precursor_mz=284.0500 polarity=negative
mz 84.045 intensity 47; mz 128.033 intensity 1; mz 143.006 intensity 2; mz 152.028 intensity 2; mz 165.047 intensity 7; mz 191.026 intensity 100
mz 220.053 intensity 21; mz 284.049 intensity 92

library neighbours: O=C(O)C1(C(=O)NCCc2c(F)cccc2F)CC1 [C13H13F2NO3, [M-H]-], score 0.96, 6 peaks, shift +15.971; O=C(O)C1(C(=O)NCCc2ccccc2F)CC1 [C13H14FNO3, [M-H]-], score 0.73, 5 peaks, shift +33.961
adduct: [M-H]-
formula: C13H13ClFNO3
smiles: O=C(O)C1(C(=O)NCCc2c(F)cccc2Cl)CC1
instrument: Bruker timsTOF Pro 2
collision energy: 20 eV
ccs: 165.2
